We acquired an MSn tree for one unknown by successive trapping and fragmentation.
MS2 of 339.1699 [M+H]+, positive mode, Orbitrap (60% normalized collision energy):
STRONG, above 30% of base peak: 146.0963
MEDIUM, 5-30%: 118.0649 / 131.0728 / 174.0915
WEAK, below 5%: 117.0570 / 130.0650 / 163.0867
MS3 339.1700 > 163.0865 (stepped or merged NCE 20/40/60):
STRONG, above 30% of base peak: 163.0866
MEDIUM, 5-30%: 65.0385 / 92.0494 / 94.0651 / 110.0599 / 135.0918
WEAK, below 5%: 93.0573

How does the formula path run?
C20H23N2O3+ -(C11H12O2)-> C9H11N2O+
Molecular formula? C20H22N2O3. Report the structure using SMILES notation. O=C(CN1C(=O)CCCc2ccccc21)NCCOc1ccccc1.
